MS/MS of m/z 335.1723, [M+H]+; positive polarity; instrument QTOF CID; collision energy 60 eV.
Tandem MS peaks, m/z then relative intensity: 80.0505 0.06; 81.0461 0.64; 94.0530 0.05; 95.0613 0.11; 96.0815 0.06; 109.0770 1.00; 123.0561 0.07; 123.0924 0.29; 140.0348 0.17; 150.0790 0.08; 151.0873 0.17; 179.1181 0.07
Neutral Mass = 334.1641
Fragments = 151.0873 C8H11N2O+, 140.0348 C6H6NO3+, 123.0924 C7H11N2+, 109.0770 C6H9N2+, 81.0461 C4H5N2+
Formula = C16H22N4O4
Rdbe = 8
Smiles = CCn1cc(C2OCCCC2NC(=O)c2cc(COC)on2)cn1
